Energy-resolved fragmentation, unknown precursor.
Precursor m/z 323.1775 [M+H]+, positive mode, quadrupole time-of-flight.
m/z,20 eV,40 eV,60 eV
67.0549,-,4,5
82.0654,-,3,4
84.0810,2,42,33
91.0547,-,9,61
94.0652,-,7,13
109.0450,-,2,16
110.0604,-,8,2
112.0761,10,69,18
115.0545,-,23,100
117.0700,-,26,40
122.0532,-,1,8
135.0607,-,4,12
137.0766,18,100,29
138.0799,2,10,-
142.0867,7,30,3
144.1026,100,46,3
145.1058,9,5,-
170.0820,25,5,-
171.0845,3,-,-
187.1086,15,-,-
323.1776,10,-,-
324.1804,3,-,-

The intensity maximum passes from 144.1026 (C7H14NO2+) at low energy to 115.0545 (C9H7+) at high energy.
1. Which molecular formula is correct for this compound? C17H23FN2O3
2. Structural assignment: COC(=O)C1CCN(C(=O)NC(C)c2ccc(C)c(F)c2)CC1
